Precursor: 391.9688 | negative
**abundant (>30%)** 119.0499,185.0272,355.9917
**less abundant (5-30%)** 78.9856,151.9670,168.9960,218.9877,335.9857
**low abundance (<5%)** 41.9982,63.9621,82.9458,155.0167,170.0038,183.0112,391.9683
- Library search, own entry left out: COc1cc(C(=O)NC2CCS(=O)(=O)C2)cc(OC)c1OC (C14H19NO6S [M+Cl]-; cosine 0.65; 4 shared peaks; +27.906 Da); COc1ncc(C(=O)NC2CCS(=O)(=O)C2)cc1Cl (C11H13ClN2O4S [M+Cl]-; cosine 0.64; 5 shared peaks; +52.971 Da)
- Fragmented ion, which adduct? [M+Cl]-
- What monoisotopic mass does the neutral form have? 357.0005
- Predicted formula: C12H14Cl2FNO4S
- Composition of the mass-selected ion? C12H14Cl3FNO4S-
- What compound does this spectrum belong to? Florfenicol
- Assigned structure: CS(=O)(=O)c1ccc(C(O)C(CF)NC(=O)C(Cl)Cl)cc1
- Which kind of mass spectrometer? Orbitrap ID-X, MSn scans merged into one pseudo-MS2
- Which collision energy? NCE 15/20/40/60 merged
